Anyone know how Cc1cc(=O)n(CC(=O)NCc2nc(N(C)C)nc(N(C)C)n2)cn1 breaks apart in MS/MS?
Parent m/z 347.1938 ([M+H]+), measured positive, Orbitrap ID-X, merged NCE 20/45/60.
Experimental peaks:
{"ions": [[347.194, 100, "C15H23N8O2+"], [151.050, 58, "C7H7N2O2+"], [55.018, 41, "C3H3O+"], [197.151, 37, "C8H17N6+"], [141.066, 29], [123.055, 14, "C6H7N2O+"], [110.071, 9, "C5H8N3+"], [111.055, 9, "C5H7N2O+"], [168.125, 8, "C7H14N5+"], [329.184, 7, "C15H21N8O+"], [95.060, 4, "C5H7N2+"], [71.060, 4]]}
